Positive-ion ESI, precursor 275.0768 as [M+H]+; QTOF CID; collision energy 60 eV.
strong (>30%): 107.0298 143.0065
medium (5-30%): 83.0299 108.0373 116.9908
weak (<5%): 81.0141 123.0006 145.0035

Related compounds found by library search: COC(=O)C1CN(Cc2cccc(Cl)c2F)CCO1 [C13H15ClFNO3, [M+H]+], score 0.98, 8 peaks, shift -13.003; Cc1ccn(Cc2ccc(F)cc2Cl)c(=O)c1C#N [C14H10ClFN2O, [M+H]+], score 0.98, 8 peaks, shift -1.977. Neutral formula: C12H13ClF2N2O. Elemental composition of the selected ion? C12H14ClF2N2O+. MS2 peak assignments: 108.0373 C7H5F+. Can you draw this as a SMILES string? FC1CC(C(N)=O)N(Cc2ccc(Cl)c(F)c2)C1.
